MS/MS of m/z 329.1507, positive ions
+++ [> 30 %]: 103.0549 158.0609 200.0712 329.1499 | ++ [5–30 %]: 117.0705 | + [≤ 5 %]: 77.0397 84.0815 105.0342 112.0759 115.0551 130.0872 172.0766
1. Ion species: [M+H]+
2. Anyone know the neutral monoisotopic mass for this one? 328.1423
3. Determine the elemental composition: C18H20N2O4
4. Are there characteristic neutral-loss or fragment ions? 77.0397 = phenyl
5. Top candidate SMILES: CC1(C(=O)O)CCN(C(=O)CCc2ncc(-c3ccccc3)o2)C1
6. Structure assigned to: 3-methyl-1-[3-(5-phenyl-1,3-oxazol-2-yl)propanoyl]pyrrolidine-3-carboxylic acid
7. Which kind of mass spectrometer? Bruker timsTOF Pro 2
8. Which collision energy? stepped 20/40/60 eV
9. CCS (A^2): 181.1
